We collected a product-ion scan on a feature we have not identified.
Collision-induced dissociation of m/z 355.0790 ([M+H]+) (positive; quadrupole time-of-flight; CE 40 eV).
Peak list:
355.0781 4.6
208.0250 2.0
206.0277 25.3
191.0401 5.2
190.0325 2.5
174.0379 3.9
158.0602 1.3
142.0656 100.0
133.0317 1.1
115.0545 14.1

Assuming [M+H]+, what neutral mass results? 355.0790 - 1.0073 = 354.0717 Da.
136 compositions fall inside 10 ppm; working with C15H18N2O4S2 (+2.6 ppm; RDBE 8).
Going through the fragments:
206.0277 C10H8NO2S+, loss of C5H11NO2S
142.0656 C10H8N+, loss of C5H11NO4S2
Which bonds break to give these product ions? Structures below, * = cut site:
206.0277 *S(=O)(=O)c1cccc2cc(C)cnc12
142.0656 *c1cccc2cc(C)cnc12
The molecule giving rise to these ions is Cc1cnc2c(S(=O)(=O)NCC3CCS(=O)(=O)C3)cccc2c1 (C15H18N2O4S2).
